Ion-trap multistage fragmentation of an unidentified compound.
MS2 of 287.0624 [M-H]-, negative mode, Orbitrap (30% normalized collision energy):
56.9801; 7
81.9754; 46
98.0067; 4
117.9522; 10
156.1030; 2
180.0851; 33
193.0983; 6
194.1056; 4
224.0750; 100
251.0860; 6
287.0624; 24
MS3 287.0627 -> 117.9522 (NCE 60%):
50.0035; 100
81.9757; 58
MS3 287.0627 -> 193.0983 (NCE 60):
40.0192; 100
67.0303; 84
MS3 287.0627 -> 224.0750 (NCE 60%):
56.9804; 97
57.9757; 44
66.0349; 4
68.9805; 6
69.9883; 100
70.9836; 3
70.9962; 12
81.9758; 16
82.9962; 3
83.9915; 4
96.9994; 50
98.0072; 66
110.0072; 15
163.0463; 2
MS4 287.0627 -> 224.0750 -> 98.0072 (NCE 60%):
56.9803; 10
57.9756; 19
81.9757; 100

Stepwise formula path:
C12H16ClN2O2S- -(C9H15NO2)-> C3HClNS-
C12H16ClN2O2S- -(CH2ClN)-> C11H14NO2S- -(C7H10O2)-> C4H4NS-
{"formula": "C12H17ClN2O2S", "smiles": "CCC1(C(=O)O)CCN(Cc2ncc(Cl)s2)CC1"}
